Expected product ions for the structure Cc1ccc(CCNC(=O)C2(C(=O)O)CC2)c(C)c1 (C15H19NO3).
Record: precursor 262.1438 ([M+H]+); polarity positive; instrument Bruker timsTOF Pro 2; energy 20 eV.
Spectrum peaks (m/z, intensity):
262.145 9
244.134 29
226.122 6
176.108 37
133.102 100
119.086 7
113.023 6
97.029 4
Collision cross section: 158.3
